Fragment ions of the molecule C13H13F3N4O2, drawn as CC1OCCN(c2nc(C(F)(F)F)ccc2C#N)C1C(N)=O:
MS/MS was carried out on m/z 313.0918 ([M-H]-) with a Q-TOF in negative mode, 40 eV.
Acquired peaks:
strong (>30%): 286.0808 [C12H11F3N3O2-] 203.0070
medium (5-30%): 187.0162 186.0294 [C7H3F3N3-] 266.0718 197.0365
weak (<5%): 246.0450 201.0167 155.0094 239.0838
CCS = 170.0
